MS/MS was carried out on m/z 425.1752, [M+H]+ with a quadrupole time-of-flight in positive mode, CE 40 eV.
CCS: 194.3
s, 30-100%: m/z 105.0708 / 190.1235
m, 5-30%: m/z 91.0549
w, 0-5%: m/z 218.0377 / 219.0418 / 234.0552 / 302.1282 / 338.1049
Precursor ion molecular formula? C23H26ClN4O2+. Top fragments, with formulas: 302.1282 C19H16N3O+, 190.1235 C12H16NO+, 105.0708 C8H9+, 91.0549 C7H7+. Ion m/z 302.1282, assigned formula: C19H16N3O+. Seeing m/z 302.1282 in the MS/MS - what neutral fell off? C4H10ClNO. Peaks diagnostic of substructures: 91.0549 = benzyl/tropylium. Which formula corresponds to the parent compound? C23H25ClN4O2. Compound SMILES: c1(CN2CCOCC2)ccccc1CNc1cnn(Cc2ccccc2)c(=O)c1Cl. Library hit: 2-benzyl-4-chloro-5-[({2-[(morpholin-4-yl)methyl]phenyl}methyl)amino]-2,3-dihydropyridazin-3-one.
